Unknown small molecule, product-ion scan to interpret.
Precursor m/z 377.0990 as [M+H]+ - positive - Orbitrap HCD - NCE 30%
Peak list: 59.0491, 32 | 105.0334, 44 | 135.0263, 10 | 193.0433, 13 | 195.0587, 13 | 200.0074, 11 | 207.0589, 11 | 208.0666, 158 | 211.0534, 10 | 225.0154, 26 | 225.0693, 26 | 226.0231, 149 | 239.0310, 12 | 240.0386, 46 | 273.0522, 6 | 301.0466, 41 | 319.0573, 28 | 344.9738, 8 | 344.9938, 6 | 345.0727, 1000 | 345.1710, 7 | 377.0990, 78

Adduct [M+H]+ -> M = 377.0990 - 1.0073 = 376.0917 Da
Within 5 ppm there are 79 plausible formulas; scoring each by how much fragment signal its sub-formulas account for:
C9H22FN6O3PS2 +0.2 ppm, 95%
C18H20N2O3S2 +0.5 ppm, 99%
C15H16ClF3N4O2 +0.9 ppm, 95%
C17H22ClFO4S +1.6 ppm, 98%
Fragment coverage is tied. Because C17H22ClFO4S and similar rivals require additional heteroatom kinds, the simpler C18H20N2O3S2 is chosen (+0.5 ppm; RDBE 10).
Annotated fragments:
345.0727 C17H17N2O2S2+, loss of methanol (CH4O)
240.0386 C10H12N2OS2+, loss of C8H9O2
226.0231 C9H10N2OS2+, loss of C9H11O2
208.0666 C10H12N2OS+, loss of C8H9O2S
105.0334 C7H5O+, loss of C11H16N2O2S2; benzoyl
Structural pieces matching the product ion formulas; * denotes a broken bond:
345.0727 *CCn1c(SCC(=O)c2ccccc2)nc2c(c1=O)SC(C)C2
240.0386 *CCn1c(SC*)nc2c(c1=O)SC(C)C2
105.0334 *C(=O)c1ccccc1
Answer: C18H20N2O3S2, COCCn1c(SCC(=O)c2ccccc2)nc2c(c1=O)SC(C)C2
